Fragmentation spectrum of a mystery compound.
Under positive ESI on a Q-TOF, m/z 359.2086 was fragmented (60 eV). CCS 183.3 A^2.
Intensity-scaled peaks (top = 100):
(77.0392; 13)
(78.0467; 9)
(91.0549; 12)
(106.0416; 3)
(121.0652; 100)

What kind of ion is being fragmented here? [M+H]+
What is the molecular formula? C19H26N4O3
Functional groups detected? alcohol, methoxy, tertiary amine, aniline nitrogen, benzene ring
SMILES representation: OCCOc1cncc(N2CCCN(Cc3ccc(OC)cc3)CC2)n1
